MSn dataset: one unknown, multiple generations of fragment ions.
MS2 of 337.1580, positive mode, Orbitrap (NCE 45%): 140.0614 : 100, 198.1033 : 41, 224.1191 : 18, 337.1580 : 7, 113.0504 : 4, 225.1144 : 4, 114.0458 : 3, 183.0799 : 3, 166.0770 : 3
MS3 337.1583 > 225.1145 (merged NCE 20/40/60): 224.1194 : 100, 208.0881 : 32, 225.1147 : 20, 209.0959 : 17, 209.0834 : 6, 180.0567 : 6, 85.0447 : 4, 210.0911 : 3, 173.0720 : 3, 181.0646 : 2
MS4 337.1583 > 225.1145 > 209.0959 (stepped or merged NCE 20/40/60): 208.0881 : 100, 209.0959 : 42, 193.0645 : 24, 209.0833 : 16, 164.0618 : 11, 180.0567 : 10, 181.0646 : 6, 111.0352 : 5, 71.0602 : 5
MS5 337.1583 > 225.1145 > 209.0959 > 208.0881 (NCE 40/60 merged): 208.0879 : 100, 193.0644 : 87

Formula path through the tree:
C15H19F2N6O+ -(C5H5FN2)-> C10H14FN4O+ -(H2N)-> C10H12FN3O+ -(H)-> C10H11FN3O+
1. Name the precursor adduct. [M+H]+
2. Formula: C15H18F2N6O
3. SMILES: CC(C)c1nc(N2CCN(c3ncncc3F)CC2)[nH]c(=O)c1F
